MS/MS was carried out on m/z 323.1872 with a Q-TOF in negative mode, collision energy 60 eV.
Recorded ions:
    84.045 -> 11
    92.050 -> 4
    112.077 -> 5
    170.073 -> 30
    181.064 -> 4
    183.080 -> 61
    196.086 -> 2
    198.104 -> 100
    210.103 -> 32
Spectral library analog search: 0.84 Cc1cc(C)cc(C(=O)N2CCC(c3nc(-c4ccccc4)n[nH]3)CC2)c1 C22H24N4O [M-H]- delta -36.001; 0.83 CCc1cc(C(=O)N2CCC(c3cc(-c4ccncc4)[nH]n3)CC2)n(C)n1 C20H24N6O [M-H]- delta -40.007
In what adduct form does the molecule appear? [M-H]-
Which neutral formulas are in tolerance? C19H24N4O (-1.7 ppm), C16H33FOS2 (-3.7 ppm), C19H29FOS (+6.7 ppm); 21 CHNOPSFCl formulas within 10 ppm
Formula: C19H24N4O
Main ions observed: 210.103 C13H12N3-, 198.104 C12H12N3-, 170.073 C10H8N3-, 112.077 C6H10NO-, 84.045 C4H6NO-
What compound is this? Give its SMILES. CC1(C(=O)N2CCC(c3cc(-c4ccncc4)[nH]n3)CC2)CCC1
